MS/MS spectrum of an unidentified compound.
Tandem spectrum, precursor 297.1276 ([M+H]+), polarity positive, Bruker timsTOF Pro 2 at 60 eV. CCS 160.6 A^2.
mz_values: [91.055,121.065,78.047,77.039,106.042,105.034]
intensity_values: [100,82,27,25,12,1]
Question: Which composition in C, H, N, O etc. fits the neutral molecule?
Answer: C14H20N2O3S
Question: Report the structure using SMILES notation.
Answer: CCCNC(=O)NC(=O)CSCc1cccc(OC)c1
